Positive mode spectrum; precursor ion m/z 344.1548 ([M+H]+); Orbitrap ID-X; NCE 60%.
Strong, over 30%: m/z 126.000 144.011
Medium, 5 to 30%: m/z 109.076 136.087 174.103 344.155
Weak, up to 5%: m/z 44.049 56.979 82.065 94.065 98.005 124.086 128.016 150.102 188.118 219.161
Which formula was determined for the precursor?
C17H22N5OS+
Which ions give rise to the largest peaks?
174.103 C10H12N3+; 136.087 C7H10N3+; 126.000 C5H4NOS+
Which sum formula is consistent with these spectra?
C17H21N5OS
Any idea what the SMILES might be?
Cc1nc(C(=O)N2CC3CN(c4ncnc(C)c4C)CC3C2)cs1
